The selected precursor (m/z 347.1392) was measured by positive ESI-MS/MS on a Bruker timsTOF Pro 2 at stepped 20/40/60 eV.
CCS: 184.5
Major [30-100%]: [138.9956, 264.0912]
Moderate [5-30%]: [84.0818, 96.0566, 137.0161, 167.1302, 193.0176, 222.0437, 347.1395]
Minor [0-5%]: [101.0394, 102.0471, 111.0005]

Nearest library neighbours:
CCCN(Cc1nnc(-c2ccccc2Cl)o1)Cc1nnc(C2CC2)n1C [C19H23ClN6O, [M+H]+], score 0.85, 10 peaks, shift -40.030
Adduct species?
[M+H]+
Neutral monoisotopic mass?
346.1309
Deduce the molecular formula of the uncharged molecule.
C16H19ClN6O
Interpreted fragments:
264.0912 C13H15ClN3O+; 222.0437 C10H9ClN3O+; 193.0176 C9H6ClN2O+; 167.1302 C8H15N4+; 96.0566 C4H6N3+
Inferred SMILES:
CCCN(Cc1nnc(-c2ccccc2Cl)o1)Cc1nncn1C
Compound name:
{[5-(2-chlorophenyl)-1,3,4-oxadiazol-2-yl]methyl}[(4-methyl-4H-1,2,4-triazol-3-yl)methyl]propylamine
